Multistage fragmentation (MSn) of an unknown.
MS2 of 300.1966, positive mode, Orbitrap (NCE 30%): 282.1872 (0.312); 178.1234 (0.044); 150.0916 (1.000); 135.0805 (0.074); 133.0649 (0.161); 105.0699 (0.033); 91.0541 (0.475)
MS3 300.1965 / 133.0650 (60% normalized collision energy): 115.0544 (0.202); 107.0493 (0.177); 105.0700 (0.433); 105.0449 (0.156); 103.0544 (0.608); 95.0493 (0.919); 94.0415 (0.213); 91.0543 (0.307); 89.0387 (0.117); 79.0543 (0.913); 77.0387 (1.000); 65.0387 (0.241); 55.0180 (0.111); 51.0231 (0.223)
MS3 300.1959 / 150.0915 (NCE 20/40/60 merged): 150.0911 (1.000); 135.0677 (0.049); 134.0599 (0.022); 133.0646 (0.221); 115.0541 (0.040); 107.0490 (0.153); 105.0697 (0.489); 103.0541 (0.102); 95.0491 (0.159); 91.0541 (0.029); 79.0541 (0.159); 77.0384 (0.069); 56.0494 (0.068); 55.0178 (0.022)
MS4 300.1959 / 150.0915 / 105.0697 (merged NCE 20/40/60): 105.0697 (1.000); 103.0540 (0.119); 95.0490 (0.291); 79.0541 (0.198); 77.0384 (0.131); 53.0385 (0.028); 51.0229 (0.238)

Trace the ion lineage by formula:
C19H26NO2+, minus C10H17NO gives C9H9O+
C19H26NO2+, minus C10H14O gives C9H12NO+, minus CH3NO gives C8H9+
PRECURSOR_TYPE: [M+H]+. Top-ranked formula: C19H25NO2. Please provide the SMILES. c1ccc(CCC(C)NC(C)C(O)c2ccc(O)cc2)cc1. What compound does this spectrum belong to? Lopac-N-153.
